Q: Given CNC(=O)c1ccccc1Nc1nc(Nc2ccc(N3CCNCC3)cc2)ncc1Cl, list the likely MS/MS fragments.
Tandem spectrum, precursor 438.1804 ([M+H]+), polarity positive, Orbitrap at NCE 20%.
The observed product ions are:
330.1335(45) (C19H16N5O+) | 372.1692(175) | 407.1382(999) (C21H20ClN6O+) | 438.1796(896) (C22H25ClN7O+)
